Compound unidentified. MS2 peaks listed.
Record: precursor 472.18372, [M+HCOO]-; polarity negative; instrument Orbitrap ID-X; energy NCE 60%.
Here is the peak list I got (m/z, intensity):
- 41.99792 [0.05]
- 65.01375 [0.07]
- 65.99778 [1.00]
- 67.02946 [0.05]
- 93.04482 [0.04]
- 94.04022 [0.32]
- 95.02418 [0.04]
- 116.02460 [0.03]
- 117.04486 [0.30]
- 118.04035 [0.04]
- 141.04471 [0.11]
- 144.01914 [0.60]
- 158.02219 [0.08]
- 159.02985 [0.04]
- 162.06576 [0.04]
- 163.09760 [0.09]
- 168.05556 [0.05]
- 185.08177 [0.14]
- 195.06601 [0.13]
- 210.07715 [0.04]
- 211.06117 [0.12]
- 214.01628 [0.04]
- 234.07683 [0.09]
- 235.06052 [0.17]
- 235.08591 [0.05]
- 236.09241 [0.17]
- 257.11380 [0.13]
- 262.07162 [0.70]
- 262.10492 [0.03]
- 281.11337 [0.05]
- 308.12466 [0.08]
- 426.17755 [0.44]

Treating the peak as [M+HCOO]- leaves a neutral of 472.18372 - 44.9982 = 427.1855 Da.
Candidate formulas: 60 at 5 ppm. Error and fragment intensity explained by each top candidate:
C21H25N5O5 -0.1 ppm, 99%
C22H29N5S2 -2.2 ppm, 99%
C18H26FN5O6 -2.8 ppm, 95%
C22H26FN5OS +3.1 ppm, 88%
C22H21N9O -3.3 ppm, 100%
The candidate C22H21N9O wins on explained fragment intensity; error -3.3 ppm, RDBE 17.
Going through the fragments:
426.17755 C22H20N9O-, loss of formic acid from the adduct (CH2O2)
262.07162 C14H8N5O-, loss of C9H14N4O2
257.11380 C12H13N6O-, loss of C11H9N3O2
236.09241 C13H10N5-, loss of C10H12N4O3
163.09760 C8H11N4-, loss of C15H11N5O3
117.04486 C7H5N2-, loss of C16H17N7O3
94.04022 C4H4N3-, loss of C19H18N6O3
Pieces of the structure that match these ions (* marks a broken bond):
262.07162 *C(=O)c1cn(-c2cc(Nc3ccccc3)ncn2)cn1
257.11380 *n1cnc(C(=O)N2CCN(c3ncccn3)CC2)c1
236.09241 *c1cn(-c2cc(Nc3ccccc3)ncn2)cn1
163.09760 *N1CCN(c2ncccn2)CC1
On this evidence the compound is N-PHENYL-6-{4-[4-(PYRIMIDIN-2-YL)PIPERAZINE-1-CARBONYL]-1H-IMIDAZOL-1-YL}PYRIMIDIN-4-AMINE (C22H21N9O), SMILES O=C(c1cn(-c2cc(Nc3ccccc3)ncn2)cn1)N1CCN(c2ncccn2)CC1.
